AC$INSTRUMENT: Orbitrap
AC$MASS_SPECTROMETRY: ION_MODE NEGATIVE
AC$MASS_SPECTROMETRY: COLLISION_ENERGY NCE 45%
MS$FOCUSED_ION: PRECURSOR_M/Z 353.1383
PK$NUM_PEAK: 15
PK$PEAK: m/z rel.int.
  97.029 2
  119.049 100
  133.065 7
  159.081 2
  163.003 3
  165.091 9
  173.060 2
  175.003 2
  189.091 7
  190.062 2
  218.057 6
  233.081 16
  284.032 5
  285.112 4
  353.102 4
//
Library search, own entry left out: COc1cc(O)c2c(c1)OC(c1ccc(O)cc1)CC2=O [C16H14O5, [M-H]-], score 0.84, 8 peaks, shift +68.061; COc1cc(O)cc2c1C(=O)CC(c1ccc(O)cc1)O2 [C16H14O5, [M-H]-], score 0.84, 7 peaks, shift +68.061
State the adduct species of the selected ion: [M-H]-
Possible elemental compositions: C14H27FN2O3S2 (+2.4 ppm), C21H22O5 (-3.2 ppm), C16H26Cl2F2N2 (+4.1 ppm), C9H19F5N6O3 (+4.8 ppm), C15H20F2N6S (+5.0 ppm); 38 CHNOPSFCl formulas within 5 ppm
Proposed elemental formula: C21H22O5
Name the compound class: Phenylpropanoids and polyketides > Flavonoids > Flavans
NP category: Shikimates and Phenylpropanoids / Flavonoids / Flavanones
What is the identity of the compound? Isoxanthohumol(Sophora)
Which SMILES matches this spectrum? COc1cc(O)c(CC=C(C)C)c2c1C(=O)CC(c1ccc(O)cc1)O2
Documented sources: Humulus lupulus, Sophora flavescens, Megaselia flavescens
